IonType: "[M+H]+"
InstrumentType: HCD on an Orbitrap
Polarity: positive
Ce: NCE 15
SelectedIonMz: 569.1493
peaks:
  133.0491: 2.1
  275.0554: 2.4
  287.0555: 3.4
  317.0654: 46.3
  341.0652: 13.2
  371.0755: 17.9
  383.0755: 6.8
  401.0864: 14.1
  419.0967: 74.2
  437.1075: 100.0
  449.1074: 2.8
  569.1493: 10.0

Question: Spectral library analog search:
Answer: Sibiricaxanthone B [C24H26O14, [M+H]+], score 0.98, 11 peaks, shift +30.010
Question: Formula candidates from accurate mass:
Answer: C24H23ClFN10O2P (+0.8 ppm), C25H28O15 (-1.4 ppm), C31H17FN8O3 (+2.2 ppm), C25H25ClF4N6OS (-2.6 ppm), C15H28F3N8O8PS (-3.6 ppm); 393 CHNOPSFCl formulas within 5 ppm
Question: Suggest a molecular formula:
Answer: C25H28O15
Question: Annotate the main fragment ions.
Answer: 437.1075 C20H21O11+; 419.0967 C20H19O10+; 317.0654 C16H13O7+
Question: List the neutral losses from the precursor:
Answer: C5H8O4 (an anhydropentose) to 437.1075
Question: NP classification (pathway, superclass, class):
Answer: Shikimates and Phenylpropanoids > Xanthones
Question: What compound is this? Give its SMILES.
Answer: COc1cc2c(=O)c3c(O)c(C4OC(CO)C(O)C(O)C4OC4OCC(O)(CO)C4O)c(O)cc3oc2cc1O
Question: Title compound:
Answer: Polygalaxanthone XI
Question: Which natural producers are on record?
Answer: Polygala tenuifolia
